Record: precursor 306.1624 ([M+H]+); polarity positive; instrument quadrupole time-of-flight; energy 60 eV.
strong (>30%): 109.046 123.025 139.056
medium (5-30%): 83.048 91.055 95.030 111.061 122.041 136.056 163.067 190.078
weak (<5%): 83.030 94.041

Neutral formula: C16H20FN3O2. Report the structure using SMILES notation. COC(=O)C(Nc1cnn(C(C)(C)C)c1)c1ccc(F)cc1.
